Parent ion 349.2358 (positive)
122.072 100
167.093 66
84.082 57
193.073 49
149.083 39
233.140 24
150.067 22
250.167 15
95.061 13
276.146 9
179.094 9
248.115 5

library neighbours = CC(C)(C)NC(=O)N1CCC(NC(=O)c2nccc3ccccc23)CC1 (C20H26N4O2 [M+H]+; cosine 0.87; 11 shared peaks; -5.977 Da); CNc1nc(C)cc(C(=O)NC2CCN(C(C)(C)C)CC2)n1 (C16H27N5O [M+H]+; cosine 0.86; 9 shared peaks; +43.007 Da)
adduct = [M+H]+
candidate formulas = C17H28N6O2 (+3.3 ppm), C14H29F5N4 (-7.8 ppm), C22H28N4 (-8.3 ppm); 22 CHNOPSFCl formulas within 10 ppm
formula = C17H28N6O2
fragments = 250.167 C12H20N5O+; 233.140 C12H17N4O+; 167.093 C7H11N4O+; 150.067 C7H8N3O+; 149.083 C7H9N4+; 122.072 C6H8N3+; 95.061 C5H7N2+; 84.082 C5H10N+
smiles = CNc1nc(C)cc(C(=O)NC2CCN(C(=O)NC(C)(C)C)CC2)n1
instrument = Bruker timsTOF Pro 2
collision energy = 40 eV
